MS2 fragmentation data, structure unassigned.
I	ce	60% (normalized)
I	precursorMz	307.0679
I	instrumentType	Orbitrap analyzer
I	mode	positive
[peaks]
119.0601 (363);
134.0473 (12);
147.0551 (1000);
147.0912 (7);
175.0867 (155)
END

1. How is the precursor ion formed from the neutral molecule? [M+H]+
2. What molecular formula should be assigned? C13H14N4OS2
3. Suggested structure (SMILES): Cc1nnc(SCCCn2c(=O)[nH]c3ccccc32)s1
4. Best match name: 1-{3-[(5-methyl-1,3,4-thiadiazol-2-yl)sulfanyl]propyl}-1,3-dihydro-2H-benzimidazol-2-one
